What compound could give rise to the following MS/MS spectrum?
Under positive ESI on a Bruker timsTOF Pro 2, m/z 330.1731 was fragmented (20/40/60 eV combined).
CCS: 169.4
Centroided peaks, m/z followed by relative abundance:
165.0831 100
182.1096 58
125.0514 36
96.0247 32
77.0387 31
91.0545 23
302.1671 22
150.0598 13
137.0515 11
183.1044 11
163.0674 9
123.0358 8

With [M+H]+ as the ion type, we get M = 330.1731 - 1.0073 = 329.1658.
Within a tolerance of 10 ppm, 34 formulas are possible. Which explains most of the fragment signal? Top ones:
C14H21F2N5O2 -1.5 ppm, 100%
C17H20FN5O +1.9 ppm, 100%
C12H23N7O2S +7.4 ppm, 100%
C17H20FN5O or C14H21F2N5O2? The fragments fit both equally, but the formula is C17H20FN5O (+1.9 ppm, RDBE 10).
Going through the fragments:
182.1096 C9H13FN3+, loss of C8H8N2O
165.0831 C9H10FN2+, loss of C8H11N3O
125.0514 C6H6FN2+, loss of C11H15N3O
96.0247 C5H3FN+, loss of C12H18N4O
77.0387 C6H5+, loss of C11H16FN5O
Likely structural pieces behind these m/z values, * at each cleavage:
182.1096 *NC1CCN(c2ncccc2F)C1
165.0831 *C1CCN(c2ncccc2F)C1
96.0247 *c1ncccc1F
So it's C(=O)(CCC1(CCC#C)N=N1)NC1CCN(c2ncccc2F)C1, which fits C17H20FN5O.
Isomers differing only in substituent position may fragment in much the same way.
